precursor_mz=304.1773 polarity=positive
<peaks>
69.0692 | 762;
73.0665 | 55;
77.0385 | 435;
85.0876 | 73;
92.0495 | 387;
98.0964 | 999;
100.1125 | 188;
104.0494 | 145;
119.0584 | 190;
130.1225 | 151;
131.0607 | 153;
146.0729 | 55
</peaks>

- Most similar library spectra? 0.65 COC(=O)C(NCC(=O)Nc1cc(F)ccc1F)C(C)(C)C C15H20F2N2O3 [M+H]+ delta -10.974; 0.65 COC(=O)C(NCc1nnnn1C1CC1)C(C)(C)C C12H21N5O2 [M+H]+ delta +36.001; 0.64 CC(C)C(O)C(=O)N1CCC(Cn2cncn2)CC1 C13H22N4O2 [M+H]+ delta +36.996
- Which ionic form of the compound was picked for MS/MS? [M+H]+
- Monoisotopic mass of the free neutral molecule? 303.1695
- Which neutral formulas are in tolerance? C10H24F3N5S (-1.4 ppm), C15H21N5O2 (+1.6 ppm), C10H22ClN9 (+4.5 ppm); 14 CHNOPSFCl formulas within 10 ppm
- Predicted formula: C15H21N5O2
- Key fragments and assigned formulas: 130.1225 C7H16NO+, 100.1125 C6H14N+, 98.0964 C6H12N+, 92.0495 C6H6N+, 85.0876 C5H11N+, 77.0385 C6H5+, 69.0692 C5H9+
- Which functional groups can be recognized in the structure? ester; methoxy; secondary amine; benzene ring
- Enter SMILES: COC(=O)C(NCc1nnnn1-c1ccccc1)C(C)(C)C
- MS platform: Bruker timsTOF Pro 2
- CE: 60 eV
- CCS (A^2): 173.7
